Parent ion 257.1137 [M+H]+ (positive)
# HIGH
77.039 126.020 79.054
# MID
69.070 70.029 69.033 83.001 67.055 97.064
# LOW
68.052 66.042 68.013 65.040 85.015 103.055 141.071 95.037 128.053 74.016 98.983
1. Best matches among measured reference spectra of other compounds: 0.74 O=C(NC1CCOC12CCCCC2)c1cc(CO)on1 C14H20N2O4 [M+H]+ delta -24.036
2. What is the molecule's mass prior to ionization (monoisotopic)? 256.1059
3. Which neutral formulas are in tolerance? C10H22FO2PS (+0.8 ppm), C11H16N2O5 (+2.0 ppm), C12H12N6O (-3.3 ppm); 21 CHNOPSFCl formulas within 10 ppm
4. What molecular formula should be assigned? C11H16N2O5
5. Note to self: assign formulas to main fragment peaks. 126.020 C5H4NO3+; 79.054 C6H7+; 77.039 C6H5+
6. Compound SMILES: C(CO)C1(NC(=O)c2cc(OC)no2)CCOC1
7. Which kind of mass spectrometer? Bruker timsTOF Pro 2
8. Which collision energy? 60 eV
9. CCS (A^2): 153.7
